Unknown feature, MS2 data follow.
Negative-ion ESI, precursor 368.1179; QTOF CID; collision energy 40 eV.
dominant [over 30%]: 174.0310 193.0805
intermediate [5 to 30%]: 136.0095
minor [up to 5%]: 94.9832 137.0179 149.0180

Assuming [M-H]-, what neutral mass results? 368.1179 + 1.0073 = 369.1252 Da.
90 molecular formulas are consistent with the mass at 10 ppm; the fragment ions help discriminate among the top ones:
C13H20ClN9S +0.2 ppm, 100%
C15H23ClF3N3S -0.4 ppm, 100%
C18H19N5O2S -2.1 ppm, 100%
Although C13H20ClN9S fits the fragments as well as C18H19N5O2S does, the formula is C18H19N5O2S (-2.1 ppm, RDBE 12).
Main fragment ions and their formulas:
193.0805 C10H13N2S-, loss of C8H5N3O2
174.0310 C8H4N3O2-, loss of C10H14N2S
149.0180 C7H5N2S-, loss of C11H13N3O2
137.0179 C6H5N2S-, loss of C12H13N3O2
136.0095 C6H4N2S-, loss of C12H14N3O2
Fragment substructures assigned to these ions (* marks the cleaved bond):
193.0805 *c1cc2c(C)nn(CC(C)C)c2s1
174.0310 *C(=O)Nc1ccc2[nH]c(=O)[nH]c2c1
149.0180 *Cn1nc(C)c2cc(*)sc21
137.0179 *c1cc2c(C)nn(*)c2s1
Assigned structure Cc1nn(CC(C)C)c2sc(C(=O)Nc3ccc4[nH]c(=O)[nH]c4c3)cc12; molecular formula C18H19N5O2S.
